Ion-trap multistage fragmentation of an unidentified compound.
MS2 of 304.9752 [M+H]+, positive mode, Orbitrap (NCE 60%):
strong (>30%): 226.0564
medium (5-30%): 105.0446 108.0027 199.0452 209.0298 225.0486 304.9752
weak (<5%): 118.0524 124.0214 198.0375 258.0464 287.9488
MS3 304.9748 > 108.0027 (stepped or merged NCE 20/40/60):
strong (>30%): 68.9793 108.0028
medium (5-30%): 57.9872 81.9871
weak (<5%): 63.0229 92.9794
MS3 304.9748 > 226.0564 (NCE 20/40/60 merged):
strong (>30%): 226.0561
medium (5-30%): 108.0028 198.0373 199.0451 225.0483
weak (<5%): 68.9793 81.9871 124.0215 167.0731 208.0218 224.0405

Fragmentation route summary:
C13H10BrN2S+ -(Br)-> C13H10N2S+
Question: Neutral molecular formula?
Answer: C13H9BrN2S
Question: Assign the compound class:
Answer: Organoheterocyclic compounds > Benzothiazoles
Question: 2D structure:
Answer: c1cc(Br)cc2sc(-c3ccc(N)cc3)nc12
